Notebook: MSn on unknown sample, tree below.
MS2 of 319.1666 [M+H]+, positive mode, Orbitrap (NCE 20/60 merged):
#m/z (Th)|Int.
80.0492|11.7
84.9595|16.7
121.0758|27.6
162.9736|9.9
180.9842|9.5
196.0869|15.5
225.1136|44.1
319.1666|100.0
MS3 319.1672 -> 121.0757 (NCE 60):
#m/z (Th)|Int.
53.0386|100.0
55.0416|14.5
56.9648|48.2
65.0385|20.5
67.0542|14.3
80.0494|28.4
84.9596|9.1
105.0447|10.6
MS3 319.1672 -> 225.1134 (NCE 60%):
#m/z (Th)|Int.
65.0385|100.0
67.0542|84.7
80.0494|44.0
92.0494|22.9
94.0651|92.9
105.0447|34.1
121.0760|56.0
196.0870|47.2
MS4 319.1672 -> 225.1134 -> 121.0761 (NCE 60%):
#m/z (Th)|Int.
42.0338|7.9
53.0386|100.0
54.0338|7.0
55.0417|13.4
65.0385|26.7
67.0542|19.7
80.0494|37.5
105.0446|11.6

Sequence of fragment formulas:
C18H19N6+ -(C11H10N4)-> C7H9N2+
C18H19N6+ -(C5H6N2)-> C13H13N4+ -(C6H4N2)-> C7H9N2+
What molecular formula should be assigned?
C18H18N6
Translate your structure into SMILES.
c1cncc(-c2nc3c(c(N4CCc5cn[nH]c5C4)n2)CCC3)c1
